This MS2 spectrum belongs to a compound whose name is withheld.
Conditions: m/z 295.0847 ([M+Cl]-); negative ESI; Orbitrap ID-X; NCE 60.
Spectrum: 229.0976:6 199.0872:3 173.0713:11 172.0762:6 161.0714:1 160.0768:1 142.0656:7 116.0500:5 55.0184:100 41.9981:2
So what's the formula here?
C14H16N2O3
Identify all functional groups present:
amide; lactam; benzene ring
Inferred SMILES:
CN1Cc2c(NC(=O)C3(C)COC3)cccc2C1=O
Q: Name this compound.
3-methyl-N-(2-methyl-1-oxo-2,3-dihydro-1H-isoindol-4-yl)oxetane-3-carboxamide
